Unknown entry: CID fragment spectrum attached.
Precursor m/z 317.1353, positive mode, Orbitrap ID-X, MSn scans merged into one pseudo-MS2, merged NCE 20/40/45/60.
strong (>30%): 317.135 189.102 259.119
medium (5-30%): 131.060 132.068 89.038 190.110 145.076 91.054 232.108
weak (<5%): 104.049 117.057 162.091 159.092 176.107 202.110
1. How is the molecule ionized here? [M+H]+
2. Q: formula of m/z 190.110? C11H14N2O+
3. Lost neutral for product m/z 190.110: C3H3N4O2
4. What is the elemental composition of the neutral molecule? C14H16N6O3
5. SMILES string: Nc1nonc1C(=O)NN=Cc1ccc(N2CCOCC2)cc1
